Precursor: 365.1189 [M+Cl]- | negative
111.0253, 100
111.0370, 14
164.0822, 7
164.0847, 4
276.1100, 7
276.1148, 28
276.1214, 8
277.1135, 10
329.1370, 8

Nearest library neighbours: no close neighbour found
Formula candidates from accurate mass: C9H21ClF2N8O (0.0 ppm), C17H19FN4O2 (+0.9 ppm), C15H24FN2O3P (-4.1 ppm), C12H19F5N4O (+4.8 ppm); 49 CHNOPSFCl formulas within 10 ppm
Deduce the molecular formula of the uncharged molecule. C17H19FN4O2
Annotate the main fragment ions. 276.1148 C14H15FN3O2-, 164.0822 C8H10N3O-, 111.0253 C6H4FO-
Which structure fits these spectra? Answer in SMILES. Cc1cc(NC(=O)CCCOc2cccc(F)c2)n(CCC#N)n1
Instrument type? Bruker timsTOF Pro 2
Energy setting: stepped 20/40/60 eV
Collision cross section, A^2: 188.7
